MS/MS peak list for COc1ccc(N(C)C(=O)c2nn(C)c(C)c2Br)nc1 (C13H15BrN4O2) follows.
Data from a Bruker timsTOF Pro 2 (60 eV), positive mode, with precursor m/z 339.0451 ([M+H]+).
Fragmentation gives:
93.0454 9
94.0533 6
104.9343 7
131.9450 26
200.9663 100
Collision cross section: 167.9
